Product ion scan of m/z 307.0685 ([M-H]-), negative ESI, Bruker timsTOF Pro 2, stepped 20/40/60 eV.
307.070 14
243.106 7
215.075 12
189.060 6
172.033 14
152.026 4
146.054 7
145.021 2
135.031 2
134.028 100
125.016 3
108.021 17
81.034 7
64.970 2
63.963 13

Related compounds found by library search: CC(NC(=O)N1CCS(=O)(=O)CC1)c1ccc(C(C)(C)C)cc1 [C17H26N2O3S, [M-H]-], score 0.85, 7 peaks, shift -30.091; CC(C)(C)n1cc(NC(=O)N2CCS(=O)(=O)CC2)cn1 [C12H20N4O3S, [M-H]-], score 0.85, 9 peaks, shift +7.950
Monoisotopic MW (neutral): 308.0755
Which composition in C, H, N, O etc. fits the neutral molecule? C10H14F2N4O3S
Which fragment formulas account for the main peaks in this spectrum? 215.075 C8H9F2N4O-; 172.033 C6H4F2N3O-; 146.054 C5H6F2N3-; 134.028 C4H8NO2S-; 63.963 O2S-
SMILES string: C(F)(F)Cn1cc(NC(=O)N2CCS(=O)(=O)CC2)cn1
Exam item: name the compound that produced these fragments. N-[1-(2,2-difluoroethyl)-1H-pyrazol-4-yl]-1,1-dioxo-1lambda6-thiomorpholine-4-carboxamide
